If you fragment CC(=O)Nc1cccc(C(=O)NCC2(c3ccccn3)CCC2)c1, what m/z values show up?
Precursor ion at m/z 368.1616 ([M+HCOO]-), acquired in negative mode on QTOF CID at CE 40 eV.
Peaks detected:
132.0820(17) <C9H10N->
134.0606(27) <C8H8NO->
147.0572(33) <C8H7N2O->
189.0674(31) <C10H9N2O2->
252.1144(29) <C15H14N3O->
294.1254(100) <C17H16N3O2->
322.1563(79) <C19H20N3O2->
323.1641(7) <C19H21N3O2->
